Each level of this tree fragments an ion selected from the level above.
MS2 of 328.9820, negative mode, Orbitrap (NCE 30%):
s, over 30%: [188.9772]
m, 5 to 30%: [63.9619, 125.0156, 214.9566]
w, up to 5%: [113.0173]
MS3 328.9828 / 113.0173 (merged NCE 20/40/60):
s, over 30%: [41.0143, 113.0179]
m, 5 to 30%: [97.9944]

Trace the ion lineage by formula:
C12H10ClN2O3S2-, minus C8H5ClO3S gives C4H5N2S-
Question: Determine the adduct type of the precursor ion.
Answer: [M-H]-
Question: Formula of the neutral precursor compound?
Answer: C12H11ClN2O3S2
Question: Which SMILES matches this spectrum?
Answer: Cc1csc(NC(=O)CS(=O)(=O)c2ccc(Cl)cc2)n1
